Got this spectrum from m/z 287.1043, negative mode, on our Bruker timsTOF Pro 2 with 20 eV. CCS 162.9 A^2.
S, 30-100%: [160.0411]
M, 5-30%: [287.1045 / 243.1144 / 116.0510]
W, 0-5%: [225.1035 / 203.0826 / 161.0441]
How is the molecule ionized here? [M-H]-. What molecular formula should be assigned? C15H16N2O4. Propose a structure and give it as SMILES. C1COC(CC(=O)O)CN1C(=O)c1cccc2cc[nH]c12. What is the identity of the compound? 2-[4-(1H-indole-7-carbonyl)morpholin-2-yl]acetic acid.
